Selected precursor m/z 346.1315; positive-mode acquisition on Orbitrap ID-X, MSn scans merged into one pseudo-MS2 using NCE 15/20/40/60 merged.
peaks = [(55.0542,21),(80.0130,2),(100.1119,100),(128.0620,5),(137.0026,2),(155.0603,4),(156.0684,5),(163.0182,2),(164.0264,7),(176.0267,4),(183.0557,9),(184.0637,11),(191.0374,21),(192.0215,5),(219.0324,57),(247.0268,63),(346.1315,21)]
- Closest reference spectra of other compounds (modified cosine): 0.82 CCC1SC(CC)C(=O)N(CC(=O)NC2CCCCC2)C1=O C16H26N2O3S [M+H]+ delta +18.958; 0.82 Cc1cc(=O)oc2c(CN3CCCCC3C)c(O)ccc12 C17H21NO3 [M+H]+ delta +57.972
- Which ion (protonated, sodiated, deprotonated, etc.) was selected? [M+H]+
- Which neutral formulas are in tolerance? C18H20ClN3O2 (-0.5 ppm), C13H20ClF4N3O (+3.2 ppm), C11H17ClFN9O (+3.9 ppm); 28 CHNOPSFCl formulas within 5 ppm
- Based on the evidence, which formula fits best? C18H20ClN3O2
- Formula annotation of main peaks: 247.0268 C12H8ClN2O2+; 219.0324 C11H8ClN2O+; 191.0374 C10H8ClN2+; 100.1119 C6H14N+; 55.0542 C4H7+
- Connectivity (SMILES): O=C(Cn1nc(-c2ccc(Cl)cc2)ccc1=O)N1CCCCCC1
